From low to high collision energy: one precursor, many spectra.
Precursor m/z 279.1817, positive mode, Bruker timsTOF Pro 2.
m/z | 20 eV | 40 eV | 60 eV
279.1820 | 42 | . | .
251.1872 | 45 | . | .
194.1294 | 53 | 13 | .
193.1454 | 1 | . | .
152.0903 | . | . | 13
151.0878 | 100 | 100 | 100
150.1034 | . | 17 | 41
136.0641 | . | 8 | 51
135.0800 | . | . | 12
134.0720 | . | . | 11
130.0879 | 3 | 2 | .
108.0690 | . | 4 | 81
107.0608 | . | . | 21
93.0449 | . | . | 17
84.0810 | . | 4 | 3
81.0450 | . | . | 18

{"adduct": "[M+H]+", "fragments": "251.1872 C13H23N4O+, 194.1294 C10H16N3O+, 151.0878 C8H11N2O+, 150.1034 C8H12N3+, 136.0641 C7H8N2O+, 134.0720 C7H8N3+, 108.0690 C6H8N2+, 107.0608 C6H7N2+", "formula": "C14H22N4O2", "smiles": "C(=O)(c1cc(C(C)C)n(C)n1)N1CCNC(=O)C1CC", "name": "3-ethyl-4-[1-methyl-5-(propan-2-yl)-1H-pyrazole-3-carbonyl]piperazin-2-one"}
